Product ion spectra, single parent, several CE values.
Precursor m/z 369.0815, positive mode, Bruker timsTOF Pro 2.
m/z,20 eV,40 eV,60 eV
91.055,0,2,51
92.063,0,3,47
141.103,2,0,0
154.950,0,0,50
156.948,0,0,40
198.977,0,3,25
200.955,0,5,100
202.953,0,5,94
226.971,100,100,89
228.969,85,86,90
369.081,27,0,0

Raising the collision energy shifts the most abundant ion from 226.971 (C9H8BrO2+) to 200.955 (C7H6BrO2+).
Selected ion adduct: [M+H]+
Annotated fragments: 226.971 C9H8BrO2+; 200.955 C7H6BrO2+; 198.977 C8H8BrO+; 154.950 C6H4Br+; 92.063 C7H8+; 91.055 C7H7+
Formula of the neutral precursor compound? C16H21BrN2O3
Structure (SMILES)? CC(=O)N1CCCN(Cc2cc3c(cc2Br)OCCO3)CC1
